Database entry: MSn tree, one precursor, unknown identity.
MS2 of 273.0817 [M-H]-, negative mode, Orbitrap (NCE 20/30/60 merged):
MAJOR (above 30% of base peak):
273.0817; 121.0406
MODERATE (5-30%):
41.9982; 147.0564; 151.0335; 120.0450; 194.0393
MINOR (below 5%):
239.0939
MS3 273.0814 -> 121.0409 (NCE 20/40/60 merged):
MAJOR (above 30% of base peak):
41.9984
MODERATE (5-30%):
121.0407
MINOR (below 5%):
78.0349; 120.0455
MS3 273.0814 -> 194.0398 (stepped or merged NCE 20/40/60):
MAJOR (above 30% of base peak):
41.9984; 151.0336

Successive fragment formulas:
C13H13N4OS- -(C7H8N2S)-> C6H5N2O-
C13H13N4OS- -(C5H5N)-> C8H8N3OS-
What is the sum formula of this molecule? C13H14N4OS
What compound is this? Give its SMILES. C(=O)(NC1CCc2nc(N)sc2C1)c1ccncc1
